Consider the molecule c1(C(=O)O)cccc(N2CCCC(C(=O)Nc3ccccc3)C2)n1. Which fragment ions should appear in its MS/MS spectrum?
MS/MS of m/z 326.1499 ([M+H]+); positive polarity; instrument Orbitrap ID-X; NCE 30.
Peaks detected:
strong (>30%): 233.0922 205.0972
medium (5-30%): 326.1498 308.1395 280.1446 252.1496 187.0866 159.0916
